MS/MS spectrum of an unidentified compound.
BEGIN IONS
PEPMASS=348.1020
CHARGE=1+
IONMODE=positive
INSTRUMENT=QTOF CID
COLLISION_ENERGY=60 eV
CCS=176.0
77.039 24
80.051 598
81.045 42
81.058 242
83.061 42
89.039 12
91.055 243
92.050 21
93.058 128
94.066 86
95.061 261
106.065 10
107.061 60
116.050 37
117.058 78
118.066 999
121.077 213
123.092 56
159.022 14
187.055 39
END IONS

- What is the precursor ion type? [M+H]+
- Neutral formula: C16H17N3O4S
- Predicted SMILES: Cn1nc(C2CC2)cc1S(=O)(=O)N1c2ccccc2CC1C(=O)O
